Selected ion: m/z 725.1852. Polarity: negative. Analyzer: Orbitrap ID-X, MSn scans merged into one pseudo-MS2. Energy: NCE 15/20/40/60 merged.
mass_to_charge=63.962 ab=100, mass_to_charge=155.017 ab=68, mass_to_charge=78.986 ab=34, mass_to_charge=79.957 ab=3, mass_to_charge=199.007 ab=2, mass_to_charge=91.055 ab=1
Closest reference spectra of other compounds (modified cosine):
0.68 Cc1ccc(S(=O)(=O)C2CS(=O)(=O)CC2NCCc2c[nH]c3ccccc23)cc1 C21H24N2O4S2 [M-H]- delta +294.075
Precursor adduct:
[M+HCOO]-
Chemical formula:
C34H36N2O9S2
m/z 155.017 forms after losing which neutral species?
C28H30N2O9S
What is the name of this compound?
PTP1B-IN-2
What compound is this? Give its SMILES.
COC(=O)CN(c1ccc(CN(c2ccc(OCc3ccc(C)cc3)c(C(=O)OC)c2)S(=O)(=O)Cc2ccccc2)cc1)S(C)(=O)=O
